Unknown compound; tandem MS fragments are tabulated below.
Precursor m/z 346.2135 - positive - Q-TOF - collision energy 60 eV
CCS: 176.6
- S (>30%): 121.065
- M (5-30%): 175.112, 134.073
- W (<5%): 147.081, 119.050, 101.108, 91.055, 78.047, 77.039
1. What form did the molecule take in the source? [M+H]+
2. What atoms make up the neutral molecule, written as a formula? C19H27N3O3
3. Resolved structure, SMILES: COc1ccc(C2(C(=O)N3CCCN(C(N)=O)CC3)CCCC2)cc1
4. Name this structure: 4-[1-(4-methoxyphenyl)cyclopentanecarbonyl]-1,4-diazepane-1-carboxamide
